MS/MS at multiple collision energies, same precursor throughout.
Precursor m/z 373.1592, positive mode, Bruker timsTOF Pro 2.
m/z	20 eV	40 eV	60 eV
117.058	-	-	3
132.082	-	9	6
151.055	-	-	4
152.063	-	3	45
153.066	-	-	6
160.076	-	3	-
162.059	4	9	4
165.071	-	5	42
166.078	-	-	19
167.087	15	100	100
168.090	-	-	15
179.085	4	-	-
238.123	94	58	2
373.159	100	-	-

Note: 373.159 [C20H25N2O3S+] is the top peak at low CE, replaced by 167.087 [C13H11+] once the energy is high.
Q: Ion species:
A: [M+H]+
Q: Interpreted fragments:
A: 238.123 C16H16NO+; 167.087 C13H11+; 165.071 C13H9+
Q: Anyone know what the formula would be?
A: C20H24N2O3S
Q: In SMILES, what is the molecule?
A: O=C(NCCN1CCS(=O)(=O)CC1)C(c1ccccc1)c1ccccc1
